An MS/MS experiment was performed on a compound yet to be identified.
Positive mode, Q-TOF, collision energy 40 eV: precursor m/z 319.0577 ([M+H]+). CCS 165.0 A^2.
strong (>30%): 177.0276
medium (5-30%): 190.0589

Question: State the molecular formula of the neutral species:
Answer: C12H10ClF3N4O
Question: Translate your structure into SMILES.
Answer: CN(C(=O)c1cc(C(F)(F)F)n(C)n1)c1ccc(Cl)cn1
